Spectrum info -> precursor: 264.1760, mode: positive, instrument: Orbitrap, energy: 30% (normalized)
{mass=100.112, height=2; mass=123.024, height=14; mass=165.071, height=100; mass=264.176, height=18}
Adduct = [M+H]+
Neutral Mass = 263.1685
Candidate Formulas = C16H22FNO (+0.7 ppm), C13H23F2NO2 (-3.7 ppm)
Formula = C16H22FNO
Class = Organic oxygen compounds > Organooxygen compounds > Carbonyl compounds
Smiles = CC1CCN(CCCC(=O)c2ccc(F)cc2)CC1
Name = Melperone
